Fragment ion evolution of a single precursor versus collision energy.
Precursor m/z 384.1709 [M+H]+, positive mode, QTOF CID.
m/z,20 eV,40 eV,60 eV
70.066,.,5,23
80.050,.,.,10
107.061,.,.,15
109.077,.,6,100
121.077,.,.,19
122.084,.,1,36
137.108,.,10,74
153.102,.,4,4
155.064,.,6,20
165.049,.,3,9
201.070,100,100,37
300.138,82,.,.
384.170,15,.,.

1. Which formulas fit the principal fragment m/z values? 300.138 C13H22N3O3S+; 155.064 C7H11N2S+; 137.108 C8H13N2+; 122.084 C7H10N2+; 121.077 C7H9N2+; 109.077 C6H9N2+; 107.061 C6H7N2+; 80.050 C5H6N+
2. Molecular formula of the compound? C16H25N5O4S
3. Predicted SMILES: CCc1nn(C)c(CC)c1S(=O)(=O)N1CC(OC)CC1c1nc(C)no1
